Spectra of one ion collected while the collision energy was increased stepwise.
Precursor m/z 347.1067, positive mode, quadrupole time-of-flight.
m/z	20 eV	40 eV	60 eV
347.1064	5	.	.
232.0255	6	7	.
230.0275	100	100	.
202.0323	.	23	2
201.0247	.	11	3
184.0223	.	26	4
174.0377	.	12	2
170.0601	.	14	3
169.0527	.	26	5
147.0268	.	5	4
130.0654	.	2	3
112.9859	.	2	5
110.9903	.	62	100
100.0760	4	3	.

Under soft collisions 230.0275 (C12H8NO2S+) leads; under hard collisions 110.9903 (C5H3OS+) leads.
{"adduct": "[M+H]+", "formula": "C17H18N2O4S", "smiles": "COC(=O)CCCNC(=O)c1cccc(NC(=O)c2cccs2)c1"}
